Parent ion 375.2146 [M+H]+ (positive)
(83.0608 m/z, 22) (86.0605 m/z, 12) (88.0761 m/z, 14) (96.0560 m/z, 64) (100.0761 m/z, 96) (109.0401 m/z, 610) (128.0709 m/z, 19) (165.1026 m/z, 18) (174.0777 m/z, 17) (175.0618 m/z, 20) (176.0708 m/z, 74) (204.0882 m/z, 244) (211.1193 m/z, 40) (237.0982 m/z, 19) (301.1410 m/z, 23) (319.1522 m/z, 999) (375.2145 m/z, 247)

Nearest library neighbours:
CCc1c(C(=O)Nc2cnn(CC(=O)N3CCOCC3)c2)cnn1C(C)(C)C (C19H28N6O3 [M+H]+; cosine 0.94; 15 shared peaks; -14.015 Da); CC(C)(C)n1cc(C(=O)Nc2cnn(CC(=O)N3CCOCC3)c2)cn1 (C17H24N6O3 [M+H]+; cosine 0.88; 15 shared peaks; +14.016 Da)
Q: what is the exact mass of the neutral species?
374.2066
Best-fit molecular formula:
C18H26N6O3
Which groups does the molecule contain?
amide, morpholine, pyrazole
Best-matching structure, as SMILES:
Cc1nn(C(C)(C)C)cc1C(=O)Nc1cnn(CC(=O)N2CCOCC2)c1
Record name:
1-tert-butyl-3-methyl-N-{1-[2-(morpholin-4-yl)-2-oxoethyl]-1H-pyrazol-4-yl}-1H-pyrazole-4-carboxamide
Instrument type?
Bruker timsTOF Pro 2
CE:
stepped 20/40/60 eV
CCS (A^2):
207.5
